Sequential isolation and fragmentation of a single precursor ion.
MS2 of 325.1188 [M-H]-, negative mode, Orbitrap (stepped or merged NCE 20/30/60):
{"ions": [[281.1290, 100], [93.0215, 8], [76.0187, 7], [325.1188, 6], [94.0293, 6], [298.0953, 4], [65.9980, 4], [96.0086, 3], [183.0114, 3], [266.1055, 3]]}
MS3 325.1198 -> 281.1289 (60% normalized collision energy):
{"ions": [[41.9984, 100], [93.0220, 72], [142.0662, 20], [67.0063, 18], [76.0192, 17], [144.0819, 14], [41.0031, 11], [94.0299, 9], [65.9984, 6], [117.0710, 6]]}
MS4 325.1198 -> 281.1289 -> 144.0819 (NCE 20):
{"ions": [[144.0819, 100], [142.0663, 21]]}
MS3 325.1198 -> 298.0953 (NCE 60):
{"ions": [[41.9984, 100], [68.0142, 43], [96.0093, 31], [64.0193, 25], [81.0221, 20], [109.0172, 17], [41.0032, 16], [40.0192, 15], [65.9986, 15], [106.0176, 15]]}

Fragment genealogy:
C18H17N2O4- -(CO2)-> C17H17N2O2- -(C7H7NO2)-> C10H10N-
C18H17N2O4- -(C2H3)-> C16H14N2O4-
Predicted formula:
C18H18N2O4
Identify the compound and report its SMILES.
COc1cc(C(=O)O)nc(C(=O)NCC2(c3ccccc3)CC2)c1
